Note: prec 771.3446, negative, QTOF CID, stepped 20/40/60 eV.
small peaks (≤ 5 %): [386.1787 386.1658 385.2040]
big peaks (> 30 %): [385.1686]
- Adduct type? [2M-H]-
- Which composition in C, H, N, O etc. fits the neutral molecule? C20H23FN4O3
- Rings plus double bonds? 11
